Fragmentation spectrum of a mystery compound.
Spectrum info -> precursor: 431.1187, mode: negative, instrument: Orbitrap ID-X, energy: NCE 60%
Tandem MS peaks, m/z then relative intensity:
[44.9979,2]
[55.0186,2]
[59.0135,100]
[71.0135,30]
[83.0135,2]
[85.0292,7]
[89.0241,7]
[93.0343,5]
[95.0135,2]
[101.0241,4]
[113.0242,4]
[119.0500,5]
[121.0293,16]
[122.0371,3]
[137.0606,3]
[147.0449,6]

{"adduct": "[M-H]-", "precursor_ion": "C18H23O12-", "diagnostic_ions": "113.0242 = hexuronic-acid or hexose ring fragment, 59.0135 = acetate or sugar cross-ring ion", "formula": "C18H24O12", "class": "Prenol lipids / Terpene glycosides", "groups": "carboxylic acid, ester, alcohol, glycoside", "smiles": "CC(=O)OCC1=CC(O)C2C(C(=O)O)=COC(OC3OC(CO)C(O)C(O)C3O)C12", "name": "Asperulosidic acid", "reported_from": "Morinda citrifolia, Morinda elliptica, Morinda coreia and others"}
